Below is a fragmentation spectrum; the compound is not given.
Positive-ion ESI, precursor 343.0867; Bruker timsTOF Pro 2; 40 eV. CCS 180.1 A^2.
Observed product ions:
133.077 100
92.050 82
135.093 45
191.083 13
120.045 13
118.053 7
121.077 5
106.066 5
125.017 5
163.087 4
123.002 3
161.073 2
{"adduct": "[M+H]+", "formula": "C16H14N4O3S", "smiles": "CN1C(=O)COC(c2nc(-c3cccs3)no2)C1c1cccnc1"}
